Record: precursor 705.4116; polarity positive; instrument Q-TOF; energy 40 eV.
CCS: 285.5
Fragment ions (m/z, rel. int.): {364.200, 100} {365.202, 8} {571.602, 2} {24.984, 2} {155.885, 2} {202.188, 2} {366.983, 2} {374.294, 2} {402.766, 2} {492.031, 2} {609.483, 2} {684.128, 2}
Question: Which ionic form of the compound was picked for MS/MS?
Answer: [2M+Na]+
Question: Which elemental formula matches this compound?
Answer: C20H27N3O2
Question: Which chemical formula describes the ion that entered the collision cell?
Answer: C40H54N6NaO4+
Question: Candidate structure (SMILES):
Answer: CC(C)(C)n1cc(C(=O)N2CCC(COc3ccccc3)CC2)cn1
Question: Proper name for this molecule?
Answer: 1-(1-tert-butyl-1H-pyrazole-4-carbonyl)-4-(phenoxymethyl)piperidine
